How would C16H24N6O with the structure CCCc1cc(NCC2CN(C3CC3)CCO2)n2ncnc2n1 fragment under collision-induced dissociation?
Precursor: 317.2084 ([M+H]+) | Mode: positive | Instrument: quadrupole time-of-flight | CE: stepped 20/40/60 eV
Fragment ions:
- >30%: 317.209
- 5-30%: 127.087	138.092	140.108	163.099	190.110	216.125
